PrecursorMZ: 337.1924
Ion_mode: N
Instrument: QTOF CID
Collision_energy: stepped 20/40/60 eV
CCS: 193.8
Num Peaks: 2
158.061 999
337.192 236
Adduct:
[M-H]-
Molecular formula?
C21H26N2O2
Loss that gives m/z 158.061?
C11H17NO
Ring/double-bond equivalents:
10
Tentative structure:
O=C(Cc1cc2ccccc2c(=O)[nH]1)NC1CCCCC12CCCC2
